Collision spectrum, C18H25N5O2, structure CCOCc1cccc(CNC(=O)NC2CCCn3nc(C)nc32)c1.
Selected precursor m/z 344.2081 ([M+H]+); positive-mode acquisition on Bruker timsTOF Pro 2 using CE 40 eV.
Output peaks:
179.093 , 3 [C8H11N4O+] / 153.114 , 7 [C7H13N4+] / 136.088 , 100 [C7H10N3+] / 120.081 , 5 [C8H10N+] / 105.070 , 10 [C8H9+] / 68.050 , 2 [C4H6N+]
Ion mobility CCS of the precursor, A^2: 178.6
